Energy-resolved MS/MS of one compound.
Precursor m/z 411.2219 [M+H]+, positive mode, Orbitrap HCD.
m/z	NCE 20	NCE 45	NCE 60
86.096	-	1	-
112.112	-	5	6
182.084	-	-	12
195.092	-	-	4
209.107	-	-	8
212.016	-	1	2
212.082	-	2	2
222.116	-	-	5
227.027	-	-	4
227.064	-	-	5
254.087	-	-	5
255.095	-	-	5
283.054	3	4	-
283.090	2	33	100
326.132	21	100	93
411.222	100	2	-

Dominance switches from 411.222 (C23H31N4OS+) to 283.090 (C16H15N2OS+) across the collision energy range.
Q: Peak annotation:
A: 326.132 C18H20N3OS+; 283.090 C16H15N2OS+; 182.084 C12H10N2+
Q: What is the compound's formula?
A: C23H30N4OS
Q: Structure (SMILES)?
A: O=C(NCCN1CCCCC1)c1ccc(-c2ccc(N3CCSCC3)nc2)cc1
Q: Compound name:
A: N-[2-(PIPERIDIN-1-YL)ETHYL]-4-[6-(THIOMORPHOLIN-4-YL)PYRIDIN-3-YL]BENZAMIDE
